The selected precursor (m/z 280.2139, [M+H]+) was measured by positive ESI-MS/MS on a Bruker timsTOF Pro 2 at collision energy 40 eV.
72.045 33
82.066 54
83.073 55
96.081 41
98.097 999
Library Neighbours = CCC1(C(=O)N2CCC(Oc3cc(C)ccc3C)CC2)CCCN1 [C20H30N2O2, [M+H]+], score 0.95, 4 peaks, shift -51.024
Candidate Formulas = C11H26FN5O2 (-1.5 ppm), C14H25N5O (+2.6 ppm), C12H30N3O2P (-3.4 ppm), C13H29NO5 (+7.3 ppm); 6 CHNOPSFCl formulas within 10 ppm
Formula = C14H25N5O
Precursor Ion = C14H26N5O+
Fragments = 98.097 C6H12N+; 83.073 C5H9N+; 82.066 C5H8N+
Smiles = CC(C)c1nncn1CCNC(=O)C1NCCC1(C)C
